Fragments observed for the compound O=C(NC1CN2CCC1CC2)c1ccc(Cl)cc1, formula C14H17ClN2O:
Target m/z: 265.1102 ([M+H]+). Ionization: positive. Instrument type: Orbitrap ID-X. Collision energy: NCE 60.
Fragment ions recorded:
- HIGH [above 30% of base peak]: 138.994 [C7H4ClO+] 110.096 [C7H12N+] 82.065 [C5H8N+] 81.070 [C6H9+]
- MID [5-30%]: 68.049 [C4H6N+]
